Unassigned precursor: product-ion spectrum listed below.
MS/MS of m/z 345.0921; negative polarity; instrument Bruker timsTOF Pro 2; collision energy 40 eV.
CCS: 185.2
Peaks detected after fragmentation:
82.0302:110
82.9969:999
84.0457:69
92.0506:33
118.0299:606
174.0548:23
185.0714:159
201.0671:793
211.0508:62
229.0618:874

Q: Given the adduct [M-H]-, what is the neutral mass? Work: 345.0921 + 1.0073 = 346.0994 Da.
formula_candidates=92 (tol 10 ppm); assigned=C17H18N2O4S; error=+1.9 ppm; rdbe=10
Annotated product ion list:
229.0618 C12H9N2O3-, loss of C5H8OS
211.0508 C12H7N2O2-, loss of C5H10O2S
201.0671 C11H9N2O2-, loss of C6H8O2S
185.0714 C11H9N2O-, loss of C6H8O3S
118.0299 C7H4NO-, loss of C10H13NO3S
92.0506 C6H6N-, loss of C11H11NO4S
84.0457 C4H6NO-, loss of C13H11NO3S
82.9969 C4H3S-, loss of C13H14N2O4
82.0302 C4H4NO-, loss of C13H13NO3S
The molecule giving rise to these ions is COC(=O)CCCNC(=O)c1cccc(NC(=O)c2cccs2)c1 (C17H18N2O4S).
